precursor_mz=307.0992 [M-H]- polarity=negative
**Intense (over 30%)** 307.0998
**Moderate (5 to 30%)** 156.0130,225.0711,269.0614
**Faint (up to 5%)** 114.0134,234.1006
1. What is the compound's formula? C12H16N6O2S
2. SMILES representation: c1(NC(=O)Cn2nc3n(c2=O)CCCCC3)nnc(C)s1
3. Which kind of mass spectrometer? Orbitrap ID-X
4. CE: NCE 20
